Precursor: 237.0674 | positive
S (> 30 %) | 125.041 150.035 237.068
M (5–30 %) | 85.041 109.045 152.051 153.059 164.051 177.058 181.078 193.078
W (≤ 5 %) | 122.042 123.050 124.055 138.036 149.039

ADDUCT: [M+H-CH3OH]+
FORMULA: C12H13FN2O4
FRAGMENTS: 181.078 C9H10FN2O+; 125.041 C7H6FO+; 85.041 C3H5N2O+
DIAGNOSTIC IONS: 109.045 = fluorobenzyl
GROUPS: methoxy; benzene ring; aryl fluoride
SMILES: COCc1nn(CCOc2ccc(F)cc2)c(=O)o1
INSTRUMENT: Bruker timsTOF Pro 2
COLLISION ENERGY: 20 eV
CCS: 159.1
